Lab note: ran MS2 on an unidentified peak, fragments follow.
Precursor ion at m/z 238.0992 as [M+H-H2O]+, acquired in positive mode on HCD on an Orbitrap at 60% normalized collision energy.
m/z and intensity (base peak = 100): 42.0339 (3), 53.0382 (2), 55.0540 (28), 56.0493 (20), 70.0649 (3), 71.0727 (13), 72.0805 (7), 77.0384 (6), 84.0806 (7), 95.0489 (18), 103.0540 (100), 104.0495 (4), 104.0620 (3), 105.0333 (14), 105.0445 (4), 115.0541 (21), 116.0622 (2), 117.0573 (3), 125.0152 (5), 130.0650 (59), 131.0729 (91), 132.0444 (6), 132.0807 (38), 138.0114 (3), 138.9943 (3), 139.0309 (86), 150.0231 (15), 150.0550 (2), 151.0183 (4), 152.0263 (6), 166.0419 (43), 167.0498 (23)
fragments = 166.0419 C9H9ClN+; 139.0309 C8H8Cl+; 132.0807 C9H10N+; 131.0729 C9H9N+; 130.0650 C9H8N+; 115.0541 C9H7+; 103.0540 C8H7+; 55.0540 C4H7+
formula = C13H18ClNO2
smiles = CC1(C)COC(O)(c2cccc(Cl)c2)C(C)N1
name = Radafaxine
